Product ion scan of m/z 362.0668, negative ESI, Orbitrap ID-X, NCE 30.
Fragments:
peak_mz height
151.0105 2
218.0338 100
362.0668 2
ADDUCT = [M-H]-
NEUTRAL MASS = 363.0743
CANDIDATE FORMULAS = C16H9F4N5O (-0.7 ppm), C11H15FN5O6P (-0.9 ppm), C14H22NO4PS2 (+3.6 ppm); 57 CHNOPSFCl formulas within 5 ppm
FORMULA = C16H9F4N5O
FRAGMENTS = 218.0338 C8H4F4N3-
GROUPS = amide; nitrile; benzene ring; pyrazole; pyrimidine
SMILES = N(C(=O)c1cc2nc(C(F)F)cc(C(F)F)n2n1)c1ccc(C#N)cc1
